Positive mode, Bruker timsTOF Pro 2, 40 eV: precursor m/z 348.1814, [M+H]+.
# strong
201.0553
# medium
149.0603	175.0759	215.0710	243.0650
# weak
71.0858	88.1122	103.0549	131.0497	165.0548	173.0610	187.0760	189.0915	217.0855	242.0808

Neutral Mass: 347.1733
Formula: C19H25NO5
Smiles: CC(C)(C)CN1C(=O)CCC(C(=O)O)C1c1cccc2c1OCCO2
